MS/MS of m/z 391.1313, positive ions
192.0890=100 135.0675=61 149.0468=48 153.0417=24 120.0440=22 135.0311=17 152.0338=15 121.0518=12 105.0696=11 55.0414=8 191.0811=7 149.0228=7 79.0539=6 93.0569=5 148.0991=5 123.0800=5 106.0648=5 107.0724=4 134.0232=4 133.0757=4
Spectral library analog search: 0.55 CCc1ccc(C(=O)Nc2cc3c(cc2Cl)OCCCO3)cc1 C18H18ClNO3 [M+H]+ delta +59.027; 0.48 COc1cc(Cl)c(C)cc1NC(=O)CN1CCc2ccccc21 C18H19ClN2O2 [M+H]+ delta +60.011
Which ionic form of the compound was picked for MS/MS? [M+H]+
Formulas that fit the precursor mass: C19H22N2O5S (-2.4 ppm), C10H24FN6O5PS (-2.6 ppm), C25H20F2S (-3.5 ppm), C16H23ClF4O4 (+4.9 ppm); 76 CHNOPSFCl formulas within 5 ppm
Assigned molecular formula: C19H22N2O5S
Can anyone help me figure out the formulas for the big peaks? 192.0890 C10H12N2O2+, 149.0468 C8H7NO2+, 135.0675 C8H9NO+
Count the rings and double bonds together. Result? 10
Which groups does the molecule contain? lactam, methoxy, aniline nitrogen, sulfonamide, benzene ring
Tentative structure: COc1cc(C)c(C)cc1S(=O)(=O)Nc1ccc2c(c1)C(=O)N(C)CCO2
MS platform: Orbitrap ID-X
Collision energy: NCE 60%
